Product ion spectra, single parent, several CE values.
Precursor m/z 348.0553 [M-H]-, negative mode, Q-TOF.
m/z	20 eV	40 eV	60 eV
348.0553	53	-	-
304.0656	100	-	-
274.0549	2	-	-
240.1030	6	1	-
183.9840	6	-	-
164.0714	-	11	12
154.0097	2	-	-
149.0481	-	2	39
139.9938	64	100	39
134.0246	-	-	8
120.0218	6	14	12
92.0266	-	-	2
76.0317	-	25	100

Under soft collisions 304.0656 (C15H14NO4S-) leads; under hard collisions 76.0317 (C6H4-) leads.
Top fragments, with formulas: 304.0656 C15H14NO4S-, 164.0714 C9H10NO2-, 149.0481 C8H7NO2-, 139.9938 C6H4O2S-, 120.0218 C7H4O2-, 76.0317 C6H4-
So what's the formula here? C16H15NO6S
Identify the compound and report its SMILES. COc1ccc2c(c1)N(S(=O)(=O)c1ccc(C(=O)O)cc1)CCO2
